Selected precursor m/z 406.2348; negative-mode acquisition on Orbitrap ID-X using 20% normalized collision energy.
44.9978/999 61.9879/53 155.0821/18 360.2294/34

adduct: [M+HCOO]-
neutral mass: 361.2365
formula: C20H31N3O3
neutral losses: CH2O2 (formic acid from the adduct) to 360.2294
smiles: COc1ccc(CC2CCN(C(=O)NCCNC(=O)C(C)C)CC2)cc1
